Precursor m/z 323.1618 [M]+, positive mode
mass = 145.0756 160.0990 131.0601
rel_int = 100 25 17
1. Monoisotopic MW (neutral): 323.1634
2. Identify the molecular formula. C19H21N3O2
3. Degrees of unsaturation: 11
4. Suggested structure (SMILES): CCOc1ccccc1NC(=O)Nc1cn(CC)c2ccccc12
5. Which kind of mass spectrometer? Orbitrap ID-X
6. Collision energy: 60% (normalized)
